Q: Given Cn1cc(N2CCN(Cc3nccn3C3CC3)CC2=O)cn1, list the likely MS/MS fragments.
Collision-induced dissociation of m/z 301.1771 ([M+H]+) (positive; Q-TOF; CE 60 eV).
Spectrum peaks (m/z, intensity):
strong (>30%): 93.045 [C5H5N2+] 106.053 [C6H6N2+] 119.062 [C7H7N2+] 121.077 [C7H9N2+]
medium (5-30%): 80.050 [C5H6N+] 81.045 [C4H5N2+] 94.066 95.061 [C5H7N2+] 108.056 [C5H6N3+] 122.075 124.088 [C6H10N3+] 165.115 [C8H13N4+]
Collision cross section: 172.0
